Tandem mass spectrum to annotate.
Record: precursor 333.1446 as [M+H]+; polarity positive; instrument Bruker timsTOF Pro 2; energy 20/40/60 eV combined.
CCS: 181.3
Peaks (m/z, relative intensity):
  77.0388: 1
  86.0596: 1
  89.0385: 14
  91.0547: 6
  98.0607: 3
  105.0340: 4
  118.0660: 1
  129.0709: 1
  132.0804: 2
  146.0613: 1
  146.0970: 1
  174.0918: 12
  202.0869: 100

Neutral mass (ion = [M+H]+): 333.1446 - 1.0073 = 332.1373 Da.
formula_candidates=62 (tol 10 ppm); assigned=C17H20N2O5; error=+0.3 ppm; rdbe=9
Proposed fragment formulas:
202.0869 C12H12NO2+, loss of C5H9NO3
174.0918 C11H12NO+, loss of C6H9NO4
105.0340 C7H5O+, loss of C10H16N2O4; benzoyl
91.0547 C7H7+, loss of C10H14N2O5; benzyl/tropylium
89.0385 C7H5+, loss of C10H16N2O5
Bond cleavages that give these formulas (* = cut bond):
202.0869 *C(=O)c1ccc(CN2CCCC2=O)cc1
174.0918 *c1ccc(CN2CCCC2=O)cc1
105.0340 *C(=O)c1ccc(*)cc1
91.0547 *Cc1ccc(*)cc1
Output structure O=C(O)C1COCCN1C(=O)c1ccc(CN2CCCC2=O)cc1, formula C17H20N2O5.
